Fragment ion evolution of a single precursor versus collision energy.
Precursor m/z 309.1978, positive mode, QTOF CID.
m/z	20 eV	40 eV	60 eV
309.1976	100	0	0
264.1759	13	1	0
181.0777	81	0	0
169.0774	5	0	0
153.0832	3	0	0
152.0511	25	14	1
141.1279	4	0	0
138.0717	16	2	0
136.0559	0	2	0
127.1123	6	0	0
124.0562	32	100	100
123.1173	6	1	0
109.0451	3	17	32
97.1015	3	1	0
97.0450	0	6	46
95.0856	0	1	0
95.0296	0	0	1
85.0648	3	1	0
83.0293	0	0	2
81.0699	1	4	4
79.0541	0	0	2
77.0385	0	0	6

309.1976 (C17H26FN2O2+) dominates at low energy and 124.0562 (C7H7FN+) at high energy.
What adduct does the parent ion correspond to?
[M+H]+
Fragment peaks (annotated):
264.1759 C16H23FNO+; 181.0777 C9H10FN2O+; 152.0511 C8H7FNO+; 138.0717 C8H9FN+; 124.0562 C7H7FN+; 109.0451 C7H6F+; 97.0450 C6H6F+
Molecular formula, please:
C17H25FN2O2
Annotated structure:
CC(C)(C)C1OCCC1CNC(C(N)=O)c1ccc(F)cc1
Best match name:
2-({[(2S,3R)-2-tert-butyloxolan-3-yl]methyl}amino)-2-(4-fluorophenyl)acetamide
